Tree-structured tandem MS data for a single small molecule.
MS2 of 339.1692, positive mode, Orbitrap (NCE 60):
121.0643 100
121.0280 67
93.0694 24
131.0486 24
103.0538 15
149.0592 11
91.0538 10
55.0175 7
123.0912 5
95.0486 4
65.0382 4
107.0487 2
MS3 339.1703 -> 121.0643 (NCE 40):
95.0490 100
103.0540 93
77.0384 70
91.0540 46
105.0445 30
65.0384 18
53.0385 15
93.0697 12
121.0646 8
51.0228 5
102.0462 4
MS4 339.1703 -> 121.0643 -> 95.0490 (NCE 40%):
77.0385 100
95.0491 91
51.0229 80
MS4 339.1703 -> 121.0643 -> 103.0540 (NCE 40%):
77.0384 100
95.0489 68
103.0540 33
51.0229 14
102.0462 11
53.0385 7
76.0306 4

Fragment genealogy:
C20H23N2O3+ -(C12H14N2O2)-> C8H9O+ -(C2H2)-> C6H7O+
C20H23N2O3+ -(C12H14N2O2)-> C8H9O+ -(H2O)-> C8H7+
Which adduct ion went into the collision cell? [M+H]+. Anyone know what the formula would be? C20H22N2O3. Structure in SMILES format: CCOc1ccccc1C(=O)Nc1cccc(NC(=O)C2CC2)c1C.
